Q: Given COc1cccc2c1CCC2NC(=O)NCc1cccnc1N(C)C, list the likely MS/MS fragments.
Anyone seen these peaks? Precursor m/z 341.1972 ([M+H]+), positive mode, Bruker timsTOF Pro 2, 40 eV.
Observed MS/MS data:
peakList <- data.frame(peak_mz = c(91.0553, 92.0504, 123.0925, 135.0922, 147.0815, 178.0986),
  ab = c(4, 20, 26, 100, 21, 8))
Ion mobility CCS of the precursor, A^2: 186.6
